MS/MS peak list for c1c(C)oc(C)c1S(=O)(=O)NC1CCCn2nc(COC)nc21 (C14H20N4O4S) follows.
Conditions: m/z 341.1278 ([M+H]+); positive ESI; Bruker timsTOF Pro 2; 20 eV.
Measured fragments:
95.050 30; 136.087 39; 151.098 28; 166.098 312; 245.140 41; 309.102 551; 311.101 39; 341.129 999
